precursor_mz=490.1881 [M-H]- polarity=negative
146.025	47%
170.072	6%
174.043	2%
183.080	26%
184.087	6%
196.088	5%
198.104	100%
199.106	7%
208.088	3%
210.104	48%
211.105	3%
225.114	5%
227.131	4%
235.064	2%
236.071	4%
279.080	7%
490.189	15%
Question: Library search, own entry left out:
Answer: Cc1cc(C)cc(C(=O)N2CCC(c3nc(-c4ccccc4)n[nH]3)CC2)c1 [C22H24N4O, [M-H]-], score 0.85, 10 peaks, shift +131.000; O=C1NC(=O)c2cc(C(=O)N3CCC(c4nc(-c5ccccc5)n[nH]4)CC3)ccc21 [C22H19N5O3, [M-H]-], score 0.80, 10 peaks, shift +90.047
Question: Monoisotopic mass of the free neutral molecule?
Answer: 491.1957
Question: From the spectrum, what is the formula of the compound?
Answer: C29H25N5O3
Question: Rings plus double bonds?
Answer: 20
Question: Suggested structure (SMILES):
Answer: O=C(c1cccc(CN2C(=O)c3ccccc3C2=O)c1)N1CCC(c2nc(-c3ccccc3)n[nH]2)CC1
Question: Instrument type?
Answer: Bruker timsTOF Pro 2
Question: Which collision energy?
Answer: 60 eV
Question: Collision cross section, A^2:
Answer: 214.0
